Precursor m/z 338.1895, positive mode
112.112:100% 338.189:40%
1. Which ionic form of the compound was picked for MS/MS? [M+H]+
2. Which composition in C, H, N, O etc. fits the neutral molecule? C17H27N3O2S
3. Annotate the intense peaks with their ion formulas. 112.112 C7H14N+
4. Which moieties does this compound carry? amide; methoxy; tertiary amine; piperidine; piperazine; thiophene
5. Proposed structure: COc1ccsc1C(=O)N1CCN(CC2CCCCN2C)CC1
6. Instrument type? Orbitrap ID-X
7. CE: 20% (normalized)
